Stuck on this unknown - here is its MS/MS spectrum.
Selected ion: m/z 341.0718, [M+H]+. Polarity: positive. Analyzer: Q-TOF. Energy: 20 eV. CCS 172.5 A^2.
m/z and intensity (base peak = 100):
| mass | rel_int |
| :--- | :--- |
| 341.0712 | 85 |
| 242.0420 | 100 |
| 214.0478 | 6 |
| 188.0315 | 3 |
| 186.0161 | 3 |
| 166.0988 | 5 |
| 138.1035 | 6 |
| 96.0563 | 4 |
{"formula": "C11H15F3N4OS2", "smiles": "N1(c2nnc(SC(C)C(=O)NCC(F)(F)F)s2)CCCC1", "name": "2-{[5-(pyrrolidin-1-yl)-1,3,4-thiadiazol-2-yl]sulfanyl}-N-(2,2,2-trifluoroethyl)propanamide"}
